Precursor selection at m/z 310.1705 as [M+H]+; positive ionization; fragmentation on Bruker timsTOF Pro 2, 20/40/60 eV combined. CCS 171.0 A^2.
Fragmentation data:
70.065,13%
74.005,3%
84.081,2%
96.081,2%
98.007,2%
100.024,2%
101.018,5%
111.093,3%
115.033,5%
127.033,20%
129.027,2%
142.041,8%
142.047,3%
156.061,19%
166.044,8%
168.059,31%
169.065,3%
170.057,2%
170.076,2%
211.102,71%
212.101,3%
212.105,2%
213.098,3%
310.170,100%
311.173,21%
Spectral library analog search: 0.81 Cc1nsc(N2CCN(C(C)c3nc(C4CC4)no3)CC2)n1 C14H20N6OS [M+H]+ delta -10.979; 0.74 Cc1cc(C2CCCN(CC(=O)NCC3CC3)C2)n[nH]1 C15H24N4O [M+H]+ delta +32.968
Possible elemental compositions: C15H29Cl2NO (+2.0 ppm), C14H23N5OS (+2.9 ppm), C13H25ClFN3O2 (+4.2 ppm), C13H27NO5S (+7.2 ppm); 20 CHNOPSFCl formulas within 10 ppm
What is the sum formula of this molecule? C14H23N5OS
Q: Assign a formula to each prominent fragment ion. 211.102 C9H15N4S+; 168.059 C7H10N3S+; 156.061 C6H10N3S+; 127.033 C5H7N2S+; 70.065 C4H8N+
Please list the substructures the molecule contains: amide, tertiary amine
Top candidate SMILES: Cc1nsc(N2CCCN(CC(=O)NCC3CC3)CC2)n1
